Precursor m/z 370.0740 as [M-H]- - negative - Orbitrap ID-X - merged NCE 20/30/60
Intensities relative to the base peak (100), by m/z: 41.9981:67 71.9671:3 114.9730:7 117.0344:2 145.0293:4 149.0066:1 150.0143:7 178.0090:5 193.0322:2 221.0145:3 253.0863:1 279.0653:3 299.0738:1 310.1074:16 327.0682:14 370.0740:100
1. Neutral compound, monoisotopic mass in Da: 371.0827
2. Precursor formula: C19H16NO5S-
3. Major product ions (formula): 327.0682 C18H15O4S-; 310.1074 C18H16NO4-; 221.0145 C10H7NO3S-; 178.0090 C9H6O2S-; 150.0143 C8H6OS-; 145.0293 C9H5O2-; 114.9730 C3HNO2S-; 41.9981 CNO-
4. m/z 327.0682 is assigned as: C18H15O4S-
5. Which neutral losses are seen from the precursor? CHNO (isocyanic acid) to 327.0682
6. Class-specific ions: 41.9981 = cyanate
7. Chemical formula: C19H17NO5S
8. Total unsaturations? 12
9. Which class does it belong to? Organooxygen compounds / Carbonyl compounds
10. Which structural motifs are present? imide, ketone, methoxy, thioether, benzene ring
11. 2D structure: COc1cccc(C(=O)COc2ccc(CC3SC(=O)NC3=O)cc2)c1
